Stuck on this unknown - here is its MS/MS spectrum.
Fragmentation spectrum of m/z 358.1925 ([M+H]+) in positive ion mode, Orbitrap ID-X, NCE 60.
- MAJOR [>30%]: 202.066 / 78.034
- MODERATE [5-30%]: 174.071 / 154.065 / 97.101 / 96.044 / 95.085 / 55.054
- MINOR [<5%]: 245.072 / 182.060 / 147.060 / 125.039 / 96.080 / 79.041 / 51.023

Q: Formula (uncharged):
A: C20H24FN3O2
Q: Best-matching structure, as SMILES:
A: C1CCCC(C(=O)NCc2ccc(Oc3cccnc3)c(F)c2)C1(C)N
